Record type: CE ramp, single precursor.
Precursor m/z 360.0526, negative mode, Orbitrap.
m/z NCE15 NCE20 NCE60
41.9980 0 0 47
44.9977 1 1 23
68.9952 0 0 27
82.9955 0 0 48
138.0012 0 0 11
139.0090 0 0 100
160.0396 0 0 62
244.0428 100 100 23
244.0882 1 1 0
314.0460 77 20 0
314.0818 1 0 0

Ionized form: [M+HCOO]-. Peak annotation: 314.0460 C14H11F3NO2S-, 160.0396 C9H6NO2-, 68.9952 CF3-, 41.9980 CNO-. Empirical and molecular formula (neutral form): C14H12F3NO2S. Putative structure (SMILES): O=C(NCC(O)(c1ccccc1)C(F)(F)F)c1ccsc1.
